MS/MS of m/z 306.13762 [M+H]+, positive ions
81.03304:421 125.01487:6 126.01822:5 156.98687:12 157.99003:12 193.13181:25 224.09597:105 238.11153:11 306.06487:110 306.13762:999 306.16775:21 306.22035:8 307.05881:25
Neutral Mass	305.1310
Formula	C14H19N5OS
Rdbe	8
Groups	thioether, piperidine, furan
Smiles	Nc1nc(CSCc2ccco2)nc(N2CCCCC2)n1
Instrument	Orbitrap ID-X
Collision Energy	NCE 20%
